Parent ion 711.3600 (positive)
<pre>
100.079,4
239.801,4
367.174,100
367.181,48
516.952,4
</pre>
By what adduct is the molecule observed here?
[2M+Na]+
Uncharged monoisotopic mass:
344.1848
What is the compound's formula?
C18H24N4O3
Determine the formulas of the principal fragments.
367.174 C18H24N4NaO3+
MS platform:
Bruker timsTOF Pro 2
CE:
20 eV
CCS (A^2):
264.1
